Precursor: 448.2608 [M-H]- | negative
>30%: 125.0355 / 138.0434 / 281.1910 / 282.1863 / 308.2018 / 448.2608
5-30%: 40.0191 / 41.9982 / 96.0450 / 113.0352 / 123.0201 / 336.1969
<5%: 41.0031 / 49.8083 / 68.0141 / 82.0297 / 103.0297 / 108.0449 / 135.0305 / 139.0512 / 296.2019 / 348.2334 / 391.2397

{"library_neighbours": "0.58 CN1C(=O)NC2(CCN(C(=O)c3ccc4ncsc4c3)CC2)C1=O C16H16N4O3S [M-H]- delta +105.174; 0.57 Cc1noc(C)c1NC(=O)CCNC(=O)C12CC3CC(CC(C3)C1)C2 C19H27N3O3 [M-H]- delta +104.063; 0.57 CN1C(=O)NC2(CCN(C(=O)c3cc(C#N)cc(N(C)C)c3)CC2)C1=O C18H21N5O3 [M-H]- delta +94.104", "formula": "C27H35N3O3", "diagnostic_ions": "41.9982 = cyanate", "smiles": "Cc1ccc(C23CC4CC(CC(C(=O)N5CCC6(CC5)NC(=O)N(C)C6=O)(C4)C2)C3)cc1C", "instrument": "Orbitrap ID-X, MSn scans merged into one pseudo-MS2", "collision_energy": "stepped or merged NCE 20/40/60"}
